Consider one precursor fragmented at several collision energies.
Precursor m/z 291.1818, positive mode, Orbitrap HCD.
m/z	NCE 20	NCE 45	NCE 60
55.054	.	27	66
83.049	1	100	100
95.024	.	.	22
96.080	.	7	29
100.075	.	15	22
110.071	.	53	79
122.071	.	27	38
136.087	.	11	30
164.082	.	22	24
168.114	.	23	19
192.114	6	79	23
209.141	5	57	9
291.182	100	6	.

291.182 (C15H23N4O2+) rules the low-energy spectrum, and 83.049 (C5H7O+) rules the high-energy one.
{"adduct": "[M+H]+", "fragments": "192.114 C10H14N3O+, 168.114 C8H14N3O+, 164.082 C8H10N3O+, 136.087 C7H10N3+, 122.071 C6H8N3+, 110.071 C5H8N3+, 100.075 C5H10NO+, 96.080 C6H10N+", "formula": "C15H22N4O2", "smiles": "Cc1nccc(NC2COCCC2NC(=O)C2CC2C)n1", "name": "2-methyl-N-[(3S,4S)-3-[(2-methylpyrimidin-4-yl)amino]oxan-4-yl]cyclopropane-1-carboxamide"}
